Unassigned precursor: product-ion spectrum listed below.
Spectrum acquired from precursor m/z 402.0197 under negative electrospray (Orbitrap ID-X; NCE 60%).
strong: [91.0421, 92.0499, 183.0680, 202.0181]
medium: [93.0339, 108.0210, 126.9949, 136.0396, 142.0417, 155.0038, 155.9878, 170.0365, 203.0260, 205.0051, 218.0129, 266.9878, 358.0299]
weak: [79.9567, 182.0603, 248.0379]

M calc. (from [M-H]-): 402.0197 + 1.0073 = 403.0270 Da
112 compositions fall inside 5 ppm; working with C19H14ClNO5S (-2.8 ppm; RDBE 13).
Subformula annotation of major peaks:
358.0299 C18H13ClNO3S-, loss of carbon dioxide (CO2)
266.9878 C12H8ClO3S-, loss of C7H5NO2
203.0260 C12H8ClO-, loss of C7H5NO4S
155.0038 C6H5NO2S-, loss of C13H8ClO3
136.0396 C7H6NO2-, loss of C12H7ClO3S
126.9949 C6H4ClO-, loss of C13H9NO4S
93.0339 C6H5O-, loss of C13H8ClNO4S
92.0499 C6H6N-, loss of C13H7ClO5S
91.0421 C6H5N-, loss of C13H8ClO5S
These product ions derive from O=C(O)c1cccc(NS(=O)(=O)c2ccc(Oc3ccccc3Cl)cc2)c1, molecular formula C19H14ClNO5S.
